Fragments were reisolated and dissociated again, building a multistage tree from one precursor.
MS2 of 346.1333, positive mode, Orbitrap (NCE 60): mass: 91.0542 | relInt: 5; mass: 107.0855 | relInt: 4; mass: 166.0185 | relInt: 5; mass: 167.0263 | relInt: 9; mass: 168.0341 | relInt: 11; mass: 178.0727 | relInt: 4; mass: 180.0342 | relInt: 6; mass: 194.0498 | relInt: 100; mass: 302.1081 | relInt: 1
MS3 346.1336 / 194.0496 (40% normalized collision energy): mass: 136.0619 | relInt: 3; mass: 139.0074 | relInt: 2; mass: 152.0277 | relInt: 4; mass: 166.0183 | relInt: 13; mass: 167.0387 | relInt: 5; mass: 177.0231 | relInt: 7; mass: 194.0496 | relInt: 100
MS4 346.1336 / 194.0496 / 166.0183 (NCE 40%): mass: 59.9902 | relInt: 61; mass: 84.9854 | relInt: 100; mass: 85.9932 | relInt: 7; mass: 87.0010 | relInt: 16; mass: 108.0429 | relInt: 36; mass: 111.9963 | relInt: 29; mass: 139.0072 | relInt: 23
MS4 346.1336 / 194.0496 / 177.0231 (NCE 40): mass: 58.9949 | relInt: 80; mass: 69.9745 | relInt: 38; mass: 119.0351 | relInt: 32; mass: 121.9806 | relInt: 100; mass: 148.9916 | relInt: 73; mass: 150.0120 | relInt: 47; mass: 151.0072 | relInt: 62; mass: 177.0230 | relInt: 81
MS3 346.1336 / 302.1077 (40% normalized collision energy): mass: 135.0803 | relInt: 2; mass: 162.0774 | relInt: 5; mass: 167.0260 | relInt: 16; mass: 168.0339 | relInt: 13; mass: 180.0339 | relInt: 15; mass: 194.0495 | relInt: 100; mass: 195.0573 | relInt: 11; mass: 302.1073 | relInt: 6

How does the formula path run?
C16H20N5O2S+, minus C9H12O2 gives C7H8N5S+, minus C2H4 gives C5H4N5S+
C16H20N5O2S+, minus C9H12O2 gives C7H8N5S+, minus H3N gives C7H5N4S+
C16H20N5O2S+, minus C2H4O gives C14H16N5OS+
adduct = [M+H]+
formula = C16H19N5O2S
smiles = Cc1ccc(OCCn2c(SCCO)nc3c(N)ncnc32)cc1
